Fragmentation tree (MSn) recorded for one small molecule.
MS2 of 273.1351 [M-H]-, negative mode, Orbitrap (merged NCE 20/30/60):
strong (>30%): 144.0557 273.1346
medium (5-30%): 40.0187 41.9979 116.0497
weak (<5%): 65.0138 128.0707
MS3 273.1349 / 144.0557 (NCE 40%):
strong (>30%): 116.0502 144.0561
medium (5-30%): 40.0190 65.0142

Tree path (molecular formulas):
C14H17N4O2-, minus C6H11NO2 gives C8H6N3-
1. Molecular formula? C14H18N4O2
2. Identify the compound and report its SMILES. c1(-c2cc(C(=O)NC(CO)C(C)C)[nH]n2)ccncc1
